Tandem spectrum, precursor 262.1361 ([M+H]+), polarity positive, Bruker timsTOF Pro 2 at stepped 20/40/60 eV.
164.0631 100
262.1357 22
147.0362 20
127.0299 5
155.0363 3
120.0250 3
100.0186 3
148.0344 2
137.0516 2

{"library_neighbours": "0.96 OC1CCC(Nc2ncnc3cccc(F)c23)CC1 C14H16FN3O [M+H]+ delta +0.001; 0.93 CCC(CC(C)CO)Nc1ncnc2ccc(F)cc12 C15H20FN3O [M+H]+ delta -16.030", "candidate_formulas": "C16H20ClN (+1.5 ppm), C14H16FN3O (+4.1 ppm), C8H18F3N3O3 (-4.6 ppm); 11 CHNOPSFCl formulas within 10 ppm", "formula": "C14H16FN3O", "groups": "alcohol; benzene ring; pyrimidine; aryl fluoride", "name": "{1-[(5-fluoroquinazolin-4-yl)amino]cyclopentyl}methanol", "smiles": "OCC1(Nc2ncnc3cccc(F)c23)CCCC1"}
